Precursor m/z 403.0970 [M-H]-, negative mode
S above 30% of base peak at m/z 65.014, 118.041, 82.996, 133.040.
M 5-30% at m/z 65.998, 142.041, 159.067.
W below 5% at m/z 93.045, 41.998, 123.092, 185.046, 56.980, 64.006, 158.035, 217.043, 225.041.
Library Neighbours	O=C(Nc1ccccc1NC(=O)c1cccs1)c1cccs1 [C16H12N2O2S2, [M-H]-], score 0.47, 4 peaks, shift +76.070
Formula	C20H16N6O2S
Fragments	133.040 C7H5N2O-, 82.996 C4H3S-, 65.014 C3HN2-, 41.998 CNO-
Smiles	O=C(Nc1cccc(NC(=O)c2cccs2)c1)c1cnn(-c2ccccn2)c1N
Instrument	Orbitrap ID-X
Collision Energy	NCE 60%
